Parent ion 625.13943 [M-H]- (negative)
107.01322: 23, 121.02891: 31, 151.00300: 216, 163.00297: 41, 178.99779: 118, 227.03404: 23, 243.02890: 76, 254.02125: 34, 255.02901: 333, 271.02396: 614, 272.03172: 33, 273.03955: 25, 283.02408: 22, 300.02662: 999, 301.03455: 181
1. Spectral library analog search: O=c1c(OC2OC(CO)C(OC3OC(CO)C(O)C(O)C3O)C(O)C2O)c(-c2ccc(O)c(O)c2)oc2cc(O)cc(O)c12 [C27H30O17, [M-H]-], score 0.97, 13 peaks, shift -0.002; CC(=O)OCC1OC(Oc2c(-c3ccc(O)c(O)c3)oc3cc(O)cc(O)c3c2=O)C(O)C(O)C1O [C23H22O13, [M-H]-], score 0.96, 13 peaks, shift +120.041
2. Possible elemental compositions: C19H31ClN10O8S2 (+1.7 ppm), C27H30O17 (-2.5 ppm), C25H29ClF6N6S2 (-3.3 ppm), C25H32Cl2F3N4O5P (+4.4 ppm), C19H28FN8O13P (-4.9 ppm); 564 CHNOPSFCl formulas within 5 ppm
3. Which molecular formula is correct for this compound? C27H30O17
4. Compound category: Phenylpropanoids and polyketides / Flavonoids
5. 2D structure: O=c1c(OC2OC(COC3OC(CO)C(O)C(O)C3O)C(O)C(O)C2O)c(-c2ccc(O)c(O)c2)oc2cc(O)cc(O)c12
6. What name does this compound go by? Quercetin 3-gentiobioside
7. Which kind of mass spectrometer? Orbitrap ID-X
8. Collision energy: NCE 60%
